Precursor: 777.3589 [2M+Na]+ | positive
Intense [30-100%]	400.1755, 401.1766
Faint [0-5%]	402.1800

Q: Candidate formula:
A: C21H23N5O2
Q: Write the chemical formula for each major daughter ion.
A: 400.1755 C21H23N5NaO2+
Q: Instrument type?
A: Bruker timsTOF Pro 2
Q: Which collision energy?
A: 60 eV
Q: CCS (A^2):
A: 275.3
